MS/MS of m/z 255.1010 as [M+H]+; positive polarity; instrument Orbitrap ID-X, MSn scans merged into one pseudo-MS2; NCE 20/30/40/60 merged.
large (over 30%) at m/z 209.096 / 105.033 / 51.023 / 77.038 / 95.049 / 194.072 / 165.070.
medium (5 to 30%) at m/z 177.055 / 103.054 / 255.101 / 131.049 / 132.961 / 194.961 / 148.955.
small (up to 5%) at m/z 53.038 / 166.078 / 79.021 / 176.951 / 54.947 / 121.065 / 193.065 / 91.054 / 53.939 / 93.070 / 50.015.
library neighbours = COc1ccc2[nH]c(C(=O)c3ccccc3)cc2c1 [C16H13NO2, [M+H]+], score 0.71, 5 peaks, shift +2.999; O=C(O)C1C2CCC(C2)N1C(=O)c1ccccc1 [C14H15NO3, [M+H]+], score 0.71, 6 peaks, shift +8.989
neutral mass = 254.0943
formula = C16H14O3
fragments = 209.096 C15H13O+; 105.033 C7H5O+; 77.038 C6H5+
class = Benzenoids > Benzene and substituted derivatives > Benzophenones
smiles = CC(C(=O)O)c1cccc(C(=O)c2ccccc2)c1
